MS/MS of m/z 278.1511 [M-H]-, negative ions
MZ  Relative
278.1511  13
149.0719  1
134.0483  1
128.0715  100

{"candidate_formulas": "C14H21N3O3 (+0.3 ppm), C12H23F2N3S (+1.1 ppm), C11H22FN3O4 (-3.8 ppm), C8H22N7O2P (+4.0 ppm); 5 CHNOPSFCl formulas within 5 ppm", "formula": "C14H21N3O3", "fragments": "128.0715 C6H10NO2-", "smiles": "Cc1nn(C)c(C)c1CC(=O)N(CC(=O)O)CC1CC1", "instrument": "Orbitrap ID-X, MSn scans merged into one pseudo-MS2", "collision_energy": "stepped or merged NCE 15/20/40/60"}
